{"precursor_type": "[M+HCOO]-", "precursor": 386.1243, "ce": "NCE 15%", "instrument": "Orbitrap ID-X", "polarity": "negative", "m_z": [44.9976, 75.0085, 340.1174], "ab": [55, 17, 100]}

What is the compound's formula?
C19H19NO5
Write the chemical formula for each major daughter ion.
340.1174 C19H18NO5-
Precursor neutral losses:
CH2O2 (formic acid from the adduct) to 340.1174
Give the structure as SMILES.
Cc1ccccc1OCC(=O)NCC(O)(c1ccoc1)c1ccco1
